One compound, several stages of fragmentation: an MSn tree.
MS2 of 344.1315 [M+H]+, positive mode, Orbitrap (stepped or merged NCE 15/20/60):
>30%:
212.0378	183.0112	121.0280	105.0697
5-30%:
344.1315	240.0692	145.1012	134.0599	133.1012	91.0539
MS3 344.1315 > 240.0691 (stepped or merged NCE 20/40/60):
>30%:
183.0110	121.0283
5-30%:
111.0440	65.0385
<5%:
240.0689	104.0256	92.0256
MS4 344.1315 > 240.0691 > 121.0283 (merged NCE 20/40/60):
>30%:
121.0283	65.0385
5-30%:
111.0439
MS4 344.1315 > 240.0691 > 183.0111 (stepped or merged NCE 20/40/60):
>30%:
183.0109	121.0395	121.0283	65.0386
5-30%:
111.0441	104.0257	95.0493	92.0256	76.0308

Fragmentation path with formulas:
C19H22NO3S+ -(C8H8)-> C11H14NO3S+ -(C3H7N)-> C8H7O3S+
{"formula": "C19H21NO3S", "smiles": "CC1(C)CN(C(=O)c2ccc(S(C)(=O)=O)cc2)C1c1ccccc1"}
